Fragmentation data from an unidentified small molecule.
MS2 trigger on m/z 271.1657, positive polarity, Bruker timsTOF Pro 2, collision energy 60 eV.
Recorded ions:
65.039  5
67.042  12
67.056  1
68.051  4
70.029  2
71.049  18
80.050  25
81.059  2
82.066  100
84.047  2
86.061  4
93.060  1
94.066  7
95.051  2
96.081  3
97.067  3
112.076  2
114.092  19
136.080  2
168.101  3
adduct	[M+H]+
formula	C13H22N2O4
rdbe	4
groups	amide; methoxy; pyrrolidine
smiles	COCC1CC(OC)CN1C(=O)C1CN(C(C)=O)C1
